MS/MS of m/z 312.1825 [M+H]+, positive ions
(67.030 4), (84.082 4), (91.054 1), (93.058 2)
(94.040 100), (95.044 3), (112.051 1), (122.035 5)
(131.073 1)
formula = C17H21N5O
precursor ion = C17H22N5O+
smiles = Cc1ccc(NC2CCN(C(=O)c3nccnc3N)CC2)cc1
instrument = Bruker timsTOF Pro 2
collision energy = 60 eV
ccs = 174.1
